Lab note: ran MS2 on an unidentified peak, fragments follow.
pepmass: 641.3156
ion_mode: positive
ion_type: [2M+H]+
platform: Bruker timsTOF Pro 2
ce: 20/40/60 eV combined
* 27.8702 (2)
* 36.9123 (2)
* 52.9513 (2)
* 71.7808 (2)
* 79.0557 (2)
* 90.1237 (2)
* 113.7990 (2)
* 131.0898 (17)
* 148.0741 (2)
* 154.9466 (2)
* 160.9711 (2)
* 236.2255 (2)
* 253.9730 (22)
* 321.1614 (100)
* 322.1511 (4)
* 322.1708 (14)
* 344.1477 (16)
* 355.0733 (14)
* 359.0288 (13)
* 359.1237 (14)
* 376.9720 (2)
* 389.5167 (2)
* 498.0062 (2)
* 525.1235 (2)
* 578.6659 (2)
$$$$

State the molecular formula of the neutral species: C17H21FN2O3
Write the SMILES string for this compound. C1CC(C(=O)O)CN(C(=O)NC2CC(c3cccc(F)c3)C2)C1
